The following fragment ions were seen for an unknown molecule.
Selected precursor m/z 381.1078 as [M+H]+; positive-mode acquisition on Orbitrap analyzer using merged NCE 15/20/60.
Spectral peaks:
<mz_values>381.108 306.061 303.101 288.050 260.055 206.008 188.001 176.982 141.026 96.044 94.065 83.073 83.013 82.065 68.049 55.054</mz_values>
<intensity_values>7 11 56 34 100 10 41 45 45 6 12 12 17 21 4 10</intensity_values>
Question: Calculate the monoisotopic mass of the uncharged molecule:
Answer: 380.1006
Question: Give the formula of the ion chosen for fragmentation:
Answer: C18H19F2N2O3S+
Question: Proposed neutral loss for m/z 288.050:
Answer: C6H7N
Question: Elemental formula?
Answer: C18H18F2N2O3S
Question: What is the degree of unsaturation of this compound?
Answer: 10
Question: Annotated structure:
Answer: O=C(Nc1ccccc1)C1CCN(S(=O)(=O)c2cccc(F)c2F)CC1
